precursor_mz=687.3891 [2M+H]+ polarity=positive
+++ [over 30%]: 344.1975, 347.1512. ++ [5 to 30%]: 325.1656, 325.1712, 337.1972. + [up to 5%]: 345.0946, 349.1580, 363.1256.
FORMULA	C19H25N3O3
FRAGMENTS	344.1975 C19H26N3O3+
INSTRUMENT	Bruker timsTOF Pro 2
COLLISION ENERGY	20 eV
CCS	256.2
